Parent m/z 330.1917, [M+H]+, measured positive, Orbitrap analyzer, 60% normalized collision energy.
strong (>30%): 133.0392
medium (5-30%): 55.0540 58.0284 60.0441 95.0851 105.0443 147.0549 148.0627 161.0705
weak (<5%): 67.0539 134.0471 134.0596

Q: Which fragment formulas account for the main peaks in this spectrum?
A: 95.0851 C7H11+; 67.0539 C5H7+; 60.0441 C2H6NO+; 58.0284 C2H4NO+; 55.0540 C4H7+
Q: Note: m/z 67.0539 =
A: C5H7+
Q: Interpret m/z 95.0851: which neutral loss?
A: C10H13N5O2
Q: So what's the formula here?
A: C17H23N5O2
Q: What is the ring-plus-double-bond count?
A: 9
Q: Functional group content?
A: amide, methoxy, pyridine
Q: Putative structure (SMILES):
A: C(C(=O)NC1CCCCCC1)n1cc(-c2ccc(OC)nc2)nn1
